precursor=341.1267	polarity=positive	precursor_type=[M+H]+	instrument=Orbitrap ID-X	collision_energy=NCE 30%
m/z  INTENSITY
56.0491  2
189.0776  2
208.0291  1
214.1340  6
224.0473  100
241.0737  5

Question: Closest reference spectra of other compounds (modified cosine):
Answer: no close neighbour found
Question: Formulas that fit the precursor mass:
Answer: C15H13FN8O (-0.6 ppm), C9H21ClN8O2S (-0.7 ppm), C16H21ClN2O4 (+1.3 ppm), C17H17ClN6 (-2.6 ppm), C12H19F3N4O2S (+3.9 ppm); 34 CHNOPSFCl formulas within 5 ppm
Question: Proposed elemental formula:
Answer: C16H21ClN2O4
Question: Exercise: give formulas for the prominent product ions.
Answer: 241.0737 C11H14ClN2O2+, 224.0473 C11H11ClNO2+
Question: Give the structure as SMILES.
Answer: CC(C)(C)OC(=O)NCCN1Cc2cc(Cl)ccc2OCC1=O
